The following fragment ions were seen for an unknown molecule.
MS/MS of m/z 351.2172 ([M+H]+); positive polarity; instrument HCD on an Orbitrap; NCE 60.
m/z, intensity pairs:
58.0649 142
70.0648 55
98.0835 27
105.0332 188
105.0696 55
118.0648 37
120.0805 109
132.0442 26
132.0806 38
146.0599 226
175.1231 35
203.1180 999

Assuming [M+H]+, subtracting the adduct gives 351.2172 - 1.0073 = 350.2099 Da for the neutral.
Only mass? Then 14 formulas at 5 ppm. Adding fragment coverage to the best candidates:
C21H26N4O -2.1 ppm, 100%
C14H23FN10 +2.3 ppm, 26%
C13H28ClFN8 -2.9 ppm, 76%
C15H31ClN4O3 +4.2 ppm, 63%
Highest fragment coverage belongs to C21H26N4O, which deviates by -2.1 ppm and has RDBE 11.
So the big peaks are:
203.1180 C12H15N2O+, loss of C9H12N2
146.0599 C9H8NO+, loss of C12H19N3
120.0805 C8H10N+, loss of C13H17N3O
105.0696 C8H9+, loss of C13H18N4O
105.0332 C7H5O+, loss of C14H22N4; benzoyl
70.0648 C4H8N+, loss of C17H19N3O
58.0649 C3H8N+, loss of C18H19N3O
Here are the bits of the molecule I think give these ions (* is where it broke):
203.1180 *C(=O)c1ccc(N2CCN(C)CC2)cc1
105.0332 *C(=O)c1ccc(*)cc1
58.0649 *C1CC1N
Conclusion: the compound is CN1CCN(c2ccc(C(=O)Nc3ccc(C4CC4N)cc3)cc2)CC1, formula C21H26N4O.
